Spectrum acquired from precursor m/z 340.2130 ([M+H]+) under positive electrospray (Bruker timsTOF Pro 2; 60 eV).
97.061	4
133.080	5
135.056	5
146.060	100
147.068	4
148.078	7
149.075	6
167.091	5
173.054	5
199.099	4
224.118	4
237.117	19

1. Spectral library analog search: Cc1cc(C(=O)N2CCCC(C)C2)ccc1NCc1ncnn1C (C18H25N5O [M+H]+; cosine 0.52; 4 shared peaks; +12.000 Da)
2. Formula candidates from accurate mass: C19H25N5O (-0.6 ppm), C18H29NO5 (+3.4 ppm), C16H31F2NO2S (+4.0 ppm); 20 CHNOPSFCl formulas within 10 ppm
3. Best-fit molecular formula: C19H25N5O
4. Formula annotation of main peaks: 224.118 C14H14N3+; 199.099 C11H11N4+
5. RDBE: 10
6. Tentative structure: COCCN1CCC(Nc2nc(-c3cccnc3)nc3c2CCC3)C1
